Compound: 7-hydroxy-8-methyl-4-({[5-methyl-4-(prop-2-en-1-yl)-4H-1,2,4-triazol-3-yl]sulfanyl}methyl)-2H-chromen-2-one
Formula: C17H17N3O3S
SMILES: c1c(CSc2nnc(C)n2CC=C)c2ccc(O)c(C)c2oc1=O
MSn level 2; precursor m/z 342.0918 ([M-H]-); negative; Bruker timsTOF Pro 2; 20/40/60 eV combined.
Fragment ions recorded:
(113.006 102); (154.044 82) <C6H8N3S->; (159.045 62) <C10H7O2->; (160.053 236); (188.048 410); (273.058 64); (301.053 159) <C14H11N3O3S->; (342.092 999) <C17H16N3O3S->
